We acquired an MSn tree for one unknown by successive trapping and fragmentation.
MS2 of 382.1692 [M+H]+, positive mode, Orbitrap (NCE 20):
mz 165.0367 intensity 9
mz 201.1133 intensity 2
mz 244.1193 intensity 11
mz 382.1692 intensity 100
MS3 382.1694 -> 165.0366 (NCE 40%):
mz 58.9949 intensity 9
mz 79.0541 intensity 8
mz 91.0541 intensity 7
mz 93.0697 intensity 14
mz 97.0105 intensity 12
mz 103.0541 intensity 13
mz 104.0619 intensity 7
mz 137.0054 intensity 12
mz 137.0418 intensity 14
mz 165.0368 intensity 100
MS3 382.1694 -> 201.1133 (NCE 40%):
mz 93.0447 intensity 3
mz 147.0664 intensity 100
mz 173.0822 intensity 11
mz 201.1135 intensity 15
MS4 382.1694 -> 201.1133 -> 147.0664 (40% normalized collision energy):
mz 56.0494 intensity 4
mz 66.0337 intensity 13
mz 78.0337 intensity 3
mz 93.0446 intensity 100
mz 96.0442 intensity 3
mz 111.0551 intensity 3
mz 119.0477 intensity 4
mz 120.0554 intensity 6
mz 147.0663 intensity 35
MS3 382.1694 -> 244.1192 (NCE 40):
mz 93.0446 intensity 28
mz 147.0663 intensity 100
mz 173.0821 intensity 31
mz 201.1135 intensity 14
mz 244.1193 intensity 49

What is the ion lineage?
C20H24N5OS+ -(C11H15N5)-> C9H9OS+
C20H24N5OS+ -(C9H11NOS)-> C11H13N4+ -(C4H6)-> C7H7N4+
C20H24N5OS+ -(C8H10S)-> C12H14N5O+
{"formula": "C20H23N5OS", "smiles": "O=C(NC1CCN(c2nnc3ccccn23)CC1)c1cc2c(s1)CCCC2", "name": "N-(1-{[1,2,4]TRIAZOLO[4,3-A]PYRIDIN-3-YL}PIPERIDIN-4-YL)-4,5,6,7-TETRAHYDRO-1-BENZOTHIOPHENE-2-CARBOXAMIDE"}
